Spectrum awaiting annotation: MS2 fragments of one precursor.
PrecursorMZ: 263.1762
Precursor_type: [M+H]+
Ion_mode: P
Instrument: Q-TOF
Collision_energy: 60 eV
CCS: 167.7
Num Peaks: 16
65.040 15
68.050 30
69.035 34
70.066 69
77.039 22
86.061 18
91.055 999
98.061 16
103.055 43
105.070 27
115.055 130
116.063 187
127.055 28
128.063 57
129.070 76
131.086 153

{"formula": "C15H22N2O2", "smiles": "O=C(NCC(CCO)c1ccccc1)C1CCNC1", "name": "N-(4-hydroxy-2-phenylbutyl)pyrrolidine-3-carboxamide"}
